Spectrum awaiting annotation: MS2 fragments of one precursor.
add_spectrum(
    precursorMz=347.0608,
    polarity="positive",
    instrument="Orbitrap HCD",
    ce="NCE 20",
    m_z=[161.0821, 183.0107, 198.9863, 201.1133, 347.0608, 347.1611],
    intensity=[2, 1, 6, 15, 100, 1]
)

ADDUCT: [M+H]+
NEUTRAL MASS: 346.0542
PRECURSOR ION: C14H16BrN6+
FRAGMENTS: 201.1133 C11H13N4+; 198.9863 C7H8BrN2+
FORMULA: C14H15BrN6
RDBE: 10
GROUPS: pyridine, imidazole, pyrazole, aryl bromide
SMILES: Cn1c(N2CC(Cn3cc(Br)cn3)C2)nc2cccnc21
